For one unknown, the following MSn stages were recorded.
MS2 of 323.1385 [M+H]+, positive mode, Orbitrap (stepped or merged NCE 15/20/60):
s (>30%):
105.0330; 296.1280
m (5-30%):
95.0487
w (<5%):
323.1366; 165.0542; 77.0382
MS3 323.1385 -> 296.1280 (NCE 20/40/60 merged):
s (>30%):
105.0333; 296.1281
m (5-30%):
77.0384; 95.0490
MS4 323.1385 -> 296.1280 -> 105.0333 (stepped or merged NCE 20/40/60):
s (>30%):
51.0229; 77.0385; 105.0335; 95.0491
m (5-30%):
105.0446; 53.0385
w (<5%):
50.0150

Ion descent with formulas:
C19H19N2O3+ -(CHN)-> C18H18NO3+ -(C11H13NO2)-> C7H5O+
Question: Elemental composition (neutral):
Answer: C19H18N2O3
Question: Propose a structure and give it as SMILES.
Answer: COc1cc2c(cc1OC)C(C#N)N(C(=O)c1ccccc1)CC2
